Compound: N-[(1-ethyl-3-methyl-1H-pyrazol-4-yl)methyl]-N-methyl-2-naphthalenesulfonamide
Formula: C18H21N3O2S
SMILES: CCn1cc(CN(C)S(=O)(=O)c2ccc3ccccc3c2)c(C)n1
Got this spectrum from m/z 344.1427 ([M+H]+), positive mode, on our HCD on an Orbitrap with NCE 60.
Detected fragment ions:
DOMINANT: 95.0598 123.0912 124.0991 145.0643 155.0598
INTERMEDIATE: 68.0490 69.0569 82.0646 83.0726 109.0755 152.1177
